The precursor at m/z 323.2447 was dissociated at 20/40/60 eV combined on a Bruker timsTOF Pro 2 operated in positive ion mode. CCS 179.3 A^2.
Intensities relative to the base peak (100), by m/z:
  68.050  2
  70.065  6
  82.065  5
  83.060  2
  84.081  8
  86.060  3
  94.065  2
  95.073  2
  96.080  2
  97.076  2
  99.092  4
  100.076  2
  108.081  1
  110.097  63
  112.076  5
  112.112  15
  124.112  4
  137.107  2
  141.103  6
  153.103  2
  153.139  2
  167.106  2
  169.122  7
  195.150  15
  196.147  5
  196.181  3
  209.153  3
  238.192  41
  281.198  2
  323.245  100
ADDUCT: [M+H]+
FORMULA: C17H30N4O2
SMILES: CC(=O)N1CCN(C2CN(C(C)C(=O)NC3CC3)CC2C)CC1
